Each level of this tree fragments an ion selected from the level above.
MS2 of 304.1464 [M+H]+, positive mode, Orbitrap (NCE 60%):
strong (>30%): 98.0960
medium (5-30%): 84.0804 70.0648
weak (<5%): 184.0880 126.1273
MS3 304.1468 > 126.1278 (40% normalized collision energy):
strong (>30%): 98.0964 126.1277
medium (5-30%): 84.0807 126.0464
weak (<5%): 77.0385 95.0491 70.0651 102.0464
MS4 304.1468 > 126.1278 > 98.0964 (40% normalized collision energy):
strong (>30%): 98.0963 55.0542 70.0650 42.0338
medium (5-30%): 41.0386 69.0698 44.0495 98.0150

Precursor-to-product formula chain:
C18H23ClNO+ -(C10H7ClO)-> C8H16N+ -(C2H4)-> C6H12N+
Question: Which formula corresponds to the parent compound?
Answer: C18H22ClNO
Question: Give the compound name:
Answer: 4-chloro-1-naphthyl 3-(1-piperidinyl)propyl ether
Question: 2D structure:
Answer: Clc1ccc(OCCCN2CCCCC2)c2ccccc12
